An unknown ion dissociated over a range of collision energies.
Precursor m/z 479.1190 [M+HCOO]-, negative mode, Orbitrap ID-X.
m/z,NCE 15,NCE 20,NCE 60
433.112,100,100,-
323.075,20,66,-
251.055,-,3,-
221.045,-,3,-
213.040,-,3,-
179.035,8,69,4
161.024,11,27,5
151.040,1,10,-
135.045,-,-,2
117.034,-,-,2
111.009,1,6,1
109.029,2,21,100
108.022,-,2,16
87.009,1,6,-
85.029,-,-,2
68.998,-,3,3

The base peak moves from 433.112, C21H21O10-, at the lowest energy to 109.029, C6H5O2-, at the highest.
- Best-fit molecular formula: C21H22O10
- What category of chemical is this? Lipids and lipid-like molecules > Saccharolipids
- SMILES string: O=C1C=CC(O)(C=CC(=O)OCC2OC(Oc3ccc(O)cc3)C(O)C(O)C2O)C=C1
- Which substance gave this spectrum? Robustaside D
